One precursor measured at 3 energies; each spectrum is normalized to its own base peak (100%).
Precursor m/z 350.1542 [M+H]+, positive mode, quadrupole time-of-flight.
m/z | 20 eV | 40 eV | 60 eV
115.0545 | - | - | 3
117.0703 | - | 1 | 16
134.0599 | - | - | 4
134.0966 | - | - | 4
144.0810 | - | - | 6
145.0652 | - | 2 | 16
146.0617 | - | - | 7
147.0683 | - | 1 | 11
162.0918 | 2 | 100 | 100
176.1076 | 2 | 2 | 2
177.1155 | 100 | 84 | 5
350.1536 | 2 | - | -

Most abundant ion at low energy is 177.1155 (C11H15NO+); at high energy it is 162.0918 (C10H12NO+).
FORMULA: C17H23N3O3S
SMILES: COc1ccc(C)c2c1N(S(=O)(=O)c1cn(C(C)C)cn1)CCC2
